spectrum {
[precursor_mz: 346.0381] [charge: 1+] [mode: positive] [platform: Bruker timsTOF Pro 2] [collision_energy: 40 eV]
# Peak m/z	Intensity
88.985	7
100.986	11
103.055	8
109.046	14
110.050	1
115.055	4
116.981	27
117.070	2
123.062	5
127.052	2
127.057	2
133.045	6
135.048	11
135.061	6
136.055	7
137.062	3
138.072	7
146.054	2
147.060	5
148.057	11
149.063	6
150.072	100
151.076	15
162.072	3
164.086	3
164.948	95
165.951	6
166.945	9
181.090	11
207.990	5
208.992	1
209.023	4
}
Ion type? [M+H]+. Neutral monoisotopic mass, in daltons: 345.0305. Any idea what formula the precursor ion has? C14H14F2NO3S2+. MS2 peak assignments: 207.990 C6H7FNO2S2+, 181.090 C10H12FNO+, 162.072 C10H9FN+, 147.060 C10H8F+, 138.072 C8H9FN+, 136.055 C8H7FN+, 135.061 C9H8F+, 115.055 C9H7+. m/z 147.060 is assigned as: C10H8F+. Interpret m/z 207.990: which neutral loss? C8H7FO. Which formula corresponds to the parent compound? C14H13F2NO3S2. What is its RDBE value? 8. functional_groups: sulfonamide, benzene ring, morpholine, thiophene, aryl fluoride. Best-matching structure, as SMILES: O=S(=O)(c1sccc1F)N1CCOCC1c1cccc(F)c1.
